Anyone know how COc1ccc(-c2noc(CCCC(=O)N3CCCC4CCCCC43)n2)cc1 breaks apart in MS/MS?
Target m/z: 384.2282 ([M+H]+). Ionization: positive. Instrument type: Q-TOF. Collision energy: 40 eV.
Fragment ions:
Dominant (> 30 %): 81.070 [C6H9+], 86.060 [C4H8NO+], 114.056, 140.144 [C9H18N+], 203.082 [C11H11N2O2+], 208.170 [C13H22NO+], 236.165 | Intermediate (5–30 %): 149.072 [C8H9N2O+]
